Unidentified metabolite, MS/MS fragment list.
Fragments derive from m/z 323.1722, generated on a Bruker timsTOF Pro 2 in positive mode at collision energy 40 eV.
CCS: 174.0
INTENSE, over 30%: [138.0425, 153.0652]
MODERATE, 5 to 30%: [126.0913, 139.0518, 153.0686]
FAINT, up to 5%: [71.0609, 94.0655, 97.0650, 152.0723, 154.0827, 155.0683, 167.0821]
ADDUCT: [M+H]+
NEUTRAL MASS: 322.1641
PRECURSOR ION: C15H23N4O4+
FRAGMENTS: 167.0821 C8H11N2O2+, 153.0652 C7H9N2O2+, 152.0723 C8H10NO2+, 139.0518 C6H7N2O2+, 138.0425 C6H6N2O2+, 126.0913 C7H12NO+, 97.0650 C6H9O+
FORMULA: C15H22N4O4
RDBE: 7
GROUPS: amide; methoxy; pyrrolidine; pyrazole
SMILES: COc1c(C(=O)N2CC3COCCC3(C(N)=O)C2)c(C)nn1C
